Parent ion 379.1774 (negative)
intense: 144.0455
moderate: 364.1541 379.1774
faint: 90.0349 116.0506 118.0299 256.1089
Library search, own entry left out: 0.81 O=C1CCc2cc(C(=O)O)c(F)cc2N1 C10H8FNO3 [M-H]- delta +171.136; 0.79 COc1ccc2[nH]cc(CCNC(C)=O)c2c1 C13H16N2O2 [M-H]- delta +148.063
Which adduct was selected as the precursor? [M-H]-
Candidate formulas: C13H25F5N4O3 (0.0 ppm), C21H24N4O3 (-0.4 ppm), C20H32Cl2F2 (-0.6 ppm), C14H29FN6OS2 (+4.9 ppm); 34 CHNOPSFCl formulas within 5 ppm
What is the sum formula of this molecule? C21H24N4O3
Report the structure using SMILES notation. COc1ccc2[nH]cc(CC(=O)N3CCN(C(=O)c4cccn4C)CC3)c2c1
MS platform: Orbitrap ID-X, MSn scans merged into one pseudo-MS2
CE: stepped or merged NCE 20/40/45/60
